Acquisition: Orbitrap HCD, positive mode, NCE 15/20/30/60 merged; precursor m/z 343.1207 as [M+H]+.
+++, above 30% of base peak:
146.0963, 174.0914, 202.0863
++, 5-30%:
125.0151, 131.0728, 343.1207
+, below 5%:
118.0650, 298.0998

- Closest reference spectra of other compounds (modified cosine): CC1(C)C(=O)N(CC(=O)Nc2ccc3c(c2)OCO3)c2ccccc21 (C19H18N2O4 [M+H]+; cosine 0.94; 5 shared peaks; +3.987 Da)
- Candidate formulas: C19H19ClN2O2 (-0.2 ppm), C13H20F2O8 (+2.3 ppm), C14H22ClF3N2S (-2.9 ppm), C15H20FN2O4P (-3.1 ppm); 36 CHNOPSFCl formulas within 5 ppm
- So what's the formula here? C19H19ClN2O2
- Identify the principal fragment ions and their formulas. 202.0863 C12H12NO2+, 174.0914 C11H12NO+, 146.0963 C10H12N+, 131.0728 C9H9N+, 125.0151 C7H6Cl+
- Indicative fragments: 125.0151 = chlorobenzyl
- Determine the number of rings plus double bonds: 11
- State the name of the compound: N-[(2-CHLOROPHENYL)METHYL]-2-(3,3-DIMETHYL-2-OXO-2,3-DIHYDRO-1H-INDOL-1-YL)ACETAMIDE
- Can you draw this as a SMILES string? c1cccc2c1C(C)(C)C(=O)N2CC(=O)NCc1ccccc1Cl
